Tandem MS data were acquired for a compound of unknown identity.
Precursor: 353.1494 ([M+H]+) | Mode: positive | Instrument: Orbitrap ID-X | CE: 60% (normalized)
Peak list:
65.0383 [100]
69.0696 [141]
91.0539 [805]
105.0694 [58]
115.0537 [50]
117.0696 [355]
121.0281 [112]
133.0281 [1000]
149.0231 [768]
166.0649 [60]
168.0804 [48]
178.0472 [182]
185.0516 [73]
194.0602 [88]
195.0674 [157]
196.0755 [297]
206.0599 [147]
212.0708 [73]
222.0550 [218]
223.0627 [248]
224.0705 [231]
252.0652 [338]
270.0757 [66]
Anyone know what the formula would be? C20H20N2O4
SMILES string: O=C(O)c1cccc(C(=O)Nc2cccc(C(=O)N3CCCCC3)c2)c1
